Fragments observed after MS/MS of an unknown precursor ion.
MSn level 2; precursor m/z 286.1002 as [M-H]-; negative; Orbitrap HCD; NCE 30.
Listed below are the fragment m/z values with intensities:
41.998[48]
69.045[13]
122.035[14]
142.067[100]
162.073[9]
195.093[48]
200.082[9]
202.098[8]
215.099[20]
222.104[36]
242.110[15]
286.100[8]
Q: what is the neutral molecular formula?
C12H15F2N3O3
Report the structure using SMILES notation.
O=C(O)Cn1cc(NC(=O)C2CCC(F)(F)CC2)cn1
